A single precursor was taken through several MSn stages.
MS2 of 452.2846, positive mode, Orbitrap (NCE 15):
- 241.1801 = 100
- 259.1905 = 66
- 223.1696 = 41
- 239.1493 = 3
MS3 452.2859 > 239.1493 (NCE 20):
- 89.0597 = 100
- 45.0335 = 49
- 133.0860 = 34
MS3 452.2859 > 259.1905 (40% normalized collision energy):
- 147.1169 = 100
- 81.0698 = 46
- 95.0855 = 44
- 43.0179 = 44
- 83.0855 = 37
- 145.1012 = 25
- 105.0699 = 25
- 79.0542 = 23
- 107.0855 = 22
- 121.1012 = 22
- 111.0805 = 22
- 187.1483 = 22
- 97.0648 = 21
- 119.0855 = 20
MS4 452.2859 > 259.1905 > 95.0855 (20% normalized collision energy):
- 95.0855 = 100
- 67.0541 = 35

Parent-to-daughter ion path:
C21H42NO9+ -(C7H15NO5)-> C14H27O4+ -(C7H16O4)-> C7H11+
Q: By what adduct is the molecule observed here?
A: [M+NH4]+
Q: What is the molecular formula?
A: C21H38O9
Q: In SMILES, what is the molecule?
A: COCC1OC(OC(CCCCCC(C)=O)CCCCCC(=O)O)C(O)C(O)C1O
